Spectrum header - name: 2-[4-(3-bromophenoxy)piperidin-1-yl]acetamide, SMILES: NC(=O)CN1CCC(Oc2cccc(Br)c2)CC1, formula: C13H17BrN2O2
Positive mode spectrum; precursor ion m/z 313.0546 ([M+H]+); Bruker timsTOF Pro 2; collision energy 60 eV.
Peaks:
Strong [> 30 %]: 96.081 [C6H10N+], 104.062 [C8H8+], 131.050 [C9H7O+], 145.065 [C10H9O+], 146.073 [C10H10O+], 154.950 [C6H4Br+] | Medium [5–30 %]: 68.050 [C4H6N+], 77.039 [C6H5+], 78.046 [C6H6+], 81.057 [C5H7N+], 82.065 [C5H8N+], 84.081 [C5H10N+], 98.096 [C6H12N+], 107.049 [C7H7O+], 118.041 [C8H6O+]
